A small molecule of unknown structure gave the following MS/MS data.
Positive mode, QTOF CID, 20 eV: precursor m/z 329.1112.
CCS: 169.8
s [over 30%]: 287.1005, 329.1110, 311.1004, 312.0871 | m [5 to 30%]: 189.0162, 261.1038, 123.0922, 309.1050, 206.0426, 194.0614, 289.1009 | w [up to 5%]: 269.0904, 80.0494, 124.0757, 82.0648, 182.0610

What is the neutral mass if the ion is [M+H]+? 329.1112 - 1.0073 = 328.1039 Da.
At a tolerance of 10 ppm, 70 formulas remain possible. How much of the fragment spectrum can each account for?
C10H21FN4O3S2 0.0 ppm, 72%
C10H21N2O8P +1.1 ppm, 69%
C15H15F3N2O3 +1.4 ppm, 79%
C13H12N8O3 +2.1 ppm, 69%
C9H17FN4O8 +2.7 ppm, 71%
We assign C15H15F3N2O3, which fits the MS/MS peaks best (+1.4 ppm; RDBE = 8).
Which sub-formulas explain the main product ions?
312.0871 C15H13F3NO3+, loss of ammonia (H3N)
311.1004 C15H14F3N2O2+, loss of water (H2O)
287.1005 C13H14F3N2O2+, loss of C2H2O
261.1038 C14H14FN2O2+, loss of CH2F2O
189.0162 C8H4F3O2+, loss of C7H12N2O
Rough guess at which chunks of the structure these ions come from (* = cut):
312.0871 *CC1CCC(CC(*)=O)N1C(=O)c1cc(OC(F)F)ccc1F
287.1005 *NCC1CCC(*)N1C(=O)c1cc(OC(F)F)ccc1F
261.1038 *c1ccc(F)c(C(=O)N2C3CCC2CC(=O)NC3)c1
189.0162 *C(=O)c1cc(OC(F)F)ccc1F
Conclusion: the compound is O=C1CC2CCC(CN1)N2C(=O)c1cc(OC(F)F)ccc1F, formula C15H15F3N2O3.
